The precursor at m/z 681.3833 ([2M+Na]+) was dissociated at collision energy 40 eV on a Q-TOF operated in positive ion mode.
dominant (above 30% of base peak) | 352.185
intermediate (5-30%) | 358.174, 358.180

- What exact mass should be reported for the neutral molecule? 329.1964
- What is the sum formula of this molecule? C16H23N7O
- Peak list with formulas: 352.185 C16H23N7NaO+
- Functional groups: urea, pyridine
- Structure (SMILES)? CCc1nc2n(n1)CCCC2NC(=O)Nc1ccc(N(C)C)nc1
